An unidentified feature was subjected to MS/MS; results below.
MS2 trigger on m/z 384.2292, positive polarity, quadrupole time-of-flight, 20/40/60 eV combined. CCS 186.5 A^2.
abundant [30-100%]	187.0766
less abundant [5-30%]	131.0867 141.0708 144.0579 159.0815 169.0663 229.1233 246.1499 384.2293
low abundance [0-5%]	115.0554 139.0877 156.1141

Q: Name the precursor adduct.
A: [M+H]+
Q: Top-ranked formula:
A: C22H29N3O3
Q: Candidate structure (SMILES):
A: CC(C)c1ccc2c(c1)C1(CCO2)CC1C(=O)NCCc1nc(C(C)C)no1
